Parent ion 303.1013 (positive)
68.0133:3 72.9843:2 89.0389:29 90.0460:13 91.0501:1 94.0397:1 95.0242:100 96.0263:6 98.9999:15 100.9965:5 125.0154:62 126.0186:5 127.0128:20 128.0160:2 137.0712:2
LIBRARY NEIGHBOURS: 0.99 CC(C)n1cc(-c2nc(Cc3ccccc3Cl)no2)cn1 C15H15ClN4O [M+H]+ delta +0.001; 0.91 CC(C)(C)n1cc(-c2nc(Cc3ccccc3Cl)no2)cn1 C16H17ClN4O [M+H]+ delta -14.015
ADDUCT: [M+H]+
NEUTRAL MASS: 302.0934
FORMULA: C15H15ClN4O
FRAGMENTS: 125.0154 C7H6Cl+; 89.0389 C7H5+
SMILES: CCCn1cc(-c2nc(Cc3ccccc3Cl)no2)cn1
NAME: 3-[(2-chlorophenyl)methyl]-5-(1-propyl-1H-pyrazol-4-yl)-1,2,4-oxadiazole
INSTRUMENT: Bruker timsTOF Pro 2
COLLISION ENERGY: 60 eV
CCS: 170.1
